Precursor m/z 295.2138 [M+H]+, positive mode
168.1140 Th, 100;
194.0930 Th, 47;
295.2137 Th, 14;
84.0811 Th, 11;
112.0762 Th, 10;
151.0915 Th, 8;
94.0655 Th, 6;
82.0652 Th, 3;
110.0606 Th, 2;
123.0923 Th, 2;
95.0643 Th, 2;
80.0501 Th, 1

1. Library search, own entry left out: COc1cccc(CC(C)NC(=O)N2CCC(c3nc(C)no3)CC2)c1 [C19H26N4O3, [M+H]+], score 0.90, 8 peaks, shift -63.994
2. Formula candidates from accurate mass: C15H26N4O2 (+3.2 ppm), C14H30O6 (+7.8 ppm), C8H23FN10O (+8.5 ppm); 10 CHNOPSFCl formulas within 10 ppm
3. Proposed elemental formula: C15H26N4O2
4. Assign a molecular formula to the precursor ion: C15H27N4O2+
5. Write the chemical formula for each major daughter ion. 194.0930 C9H12N3O2+, 168.1140 C8H14N3O+, 112.0762 C6H10NO+, 94.0655 C6H8N+, 84.0811 C5H10N+, 82.0652 C5H8N+
6. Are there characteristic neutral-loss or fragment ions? 84.0811 = tetrahydropyridinium (piperidine type)
7. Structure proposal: N1(C(=O)NCC(CC)CC)CCC(c2nc(C)no2)CC1
8. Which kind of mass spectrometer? Bruker timsTOF Pro 2
9. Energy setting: stepped 20/40/60 eV
10. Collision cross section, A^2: 171.6
